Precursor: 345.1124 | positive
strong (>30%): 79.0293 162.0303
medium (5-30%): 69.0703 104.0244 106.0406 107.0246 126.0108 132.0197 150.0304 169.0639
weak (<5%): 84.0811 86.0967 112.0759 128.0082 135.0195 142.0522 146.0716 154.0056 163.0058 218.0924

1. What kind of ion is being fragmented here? [M+H]+
2. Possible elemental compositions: C14H18ClFN4O3 (-0.1 ppm), C22H16O4 (+0.8 ppm), C17H17ClN4O2 (+3.3 ppm); 91 CHNOPSFCl formulas within 10 ppm
3. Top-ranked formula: C17H17ClN4O2
4. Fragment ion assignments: 162.0303 C7H4N3O2+, 150.0304 C6H4N3O2+, 132.0197 C6H2N3O+, 104.0244 C5H2N3+, 79.0293 C4H3N2+
5. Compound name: N-(4-chlorophenyl)-3-(3-methylpyrrolidine-1-carbonyl)pyrazine-2-carboxamide
6. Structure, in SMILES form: C(=O)(c1nccnc1C(=O)Nc1ccc(Cl)cc1)N1CCC(C)C1
7. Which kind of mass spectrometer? Bruker timsTOF Pro 2
8. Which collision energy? 60 eV
9. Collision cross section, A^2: 183.1
